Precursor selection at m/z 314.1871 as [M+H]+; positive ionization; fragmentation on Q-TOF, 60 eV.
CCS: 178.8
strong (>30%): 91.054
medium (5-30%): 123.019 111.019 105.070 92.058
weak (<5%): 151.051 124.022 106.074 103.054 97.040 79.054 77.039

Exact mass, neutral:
313.1790
Precursor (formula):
C18H24N3O2+
Fragment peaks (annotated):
151.051 C7H7N2O2+, 123.019 C5H3N2O2+, 111.019 C4H3N2O2+, 105.070 C8H9+, 91.054 C7H7+
Fragment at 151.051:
C7H7N2O2+
Single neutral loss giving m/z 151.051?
C11H17N
Class-specific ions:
91.054 = benzyl/tropylium, 77.039 = phenyl
Predicted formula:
C18H23N3O2
Q: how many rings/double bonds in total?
9
Anyone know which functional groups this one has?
amide, benzene ring, pyrazole
Structure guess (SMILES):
CC(C)CC(NC(=O)c1cnn2c1OCCC2)c1ccccc1
